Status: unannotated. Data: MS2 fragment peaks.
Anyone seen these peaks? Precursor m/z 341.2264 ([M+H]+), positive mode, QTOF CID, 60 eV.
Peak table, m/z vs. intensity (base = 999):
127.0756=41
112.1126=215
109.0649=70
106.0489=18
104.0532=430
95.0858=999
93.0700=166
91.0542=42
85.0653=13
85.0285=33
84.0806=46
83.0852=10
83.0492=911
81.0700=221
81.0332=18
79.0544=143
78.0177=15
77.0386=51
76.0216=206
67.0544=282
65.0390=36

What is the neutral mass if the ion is [M+H]+? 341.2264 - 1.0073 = 340.2191 Da.
With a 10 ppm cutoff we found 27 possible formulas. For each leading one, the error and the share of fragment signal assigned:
C18H32N2O2S +2.0 ppm, 99%
C11H29FN8OS +6.5 ppm, 85%
C15H28N6O3 -9.3 ppm, 84%
Taking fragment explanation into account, C18H32N2O2S ranks highest (+2.0 ppm; RDBE 4).
The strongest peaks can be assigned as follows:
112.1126 C7H14N+, loss of C11H19NO2S
104.0532 C4H10NS+, loss of C14H23NO2
95.0858 C7H11+, loss of C11H22N2O2S
83.0492 C5H7O+, loss of C13H26N2OS
81.0700 C6H9+, loss of C12H24N2O2S
76.0216 C2H6NS+, loss of C16H27NO2
67.0544 C5H7+, loss of C13H26N2O2S
Proposed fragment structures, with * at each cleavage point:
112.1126 *NCC1(*)CCCCC1
104.0532 *N1CCSCC1
95.0858 *CC1(*)CCCCC1
83.0492 *CC1CCOC1
Identity: 3-(oxolan-3-yl)-N-{[1-(thiomorpholin-4-yl)cyclohexyl]methyl}propanamide, C18H32N2O2S, structure O=C(CCC1CCOC1)NCC1(N2CCSCC2)CCCCC1.
